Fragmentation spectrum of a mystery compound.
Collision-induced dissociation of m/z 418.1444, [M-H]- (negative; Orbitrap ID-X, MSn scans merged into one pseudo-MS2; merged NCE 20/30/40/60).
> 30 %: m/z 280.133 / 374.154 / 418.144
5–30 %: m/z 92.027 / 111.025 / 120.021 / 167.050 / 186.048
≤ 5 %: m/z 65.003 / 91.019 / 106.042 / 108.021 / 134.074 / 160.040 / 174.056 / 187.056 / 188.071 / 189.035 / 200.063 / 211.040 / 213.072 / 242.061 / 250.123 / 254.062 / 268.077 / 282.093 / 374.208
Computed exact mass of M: 419.1533
Precursor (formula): C25H21FNO4-
Assign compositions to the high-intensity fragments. 374.154 C24H21FNO2-; 280.133 C18H18NO2-; 186.048 C12H7FO-; 167.050 C12H7O-; 111.025 C6H4FO-
Assign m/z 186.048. C12H7FO-
Name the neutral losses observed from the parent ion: CO2 (carbon dioxide) to 374.154
Candidate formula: C25H22FNO4
Calc. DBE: 15
functional_groups: carboxylic acid; amide; benzene ring; aryl fluoride
Structure, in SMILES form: O=C(O)c1ccc(CN(CC2CC2)C(=O)c2ccc(Oc3ccccc3F)cc2)cc1
